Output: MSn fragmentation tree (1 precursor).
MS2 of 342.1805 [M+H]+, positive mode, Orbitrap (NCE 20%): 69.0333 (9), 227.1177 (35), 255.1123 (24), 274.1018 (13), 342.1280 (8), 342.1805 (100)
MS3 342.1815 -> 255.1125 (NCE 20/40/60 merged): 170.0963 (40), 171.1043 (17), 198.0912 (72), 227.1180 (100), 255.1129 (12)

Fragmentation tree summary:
C19H24N3O3+ -(C4H9NO)-> C15H15N2O2+
FORMULA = C19H23N3O3
SMILES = C(NC(=O)c1c(C)c(CC)nc2ccccc12)C(=O)N1CCOCC1
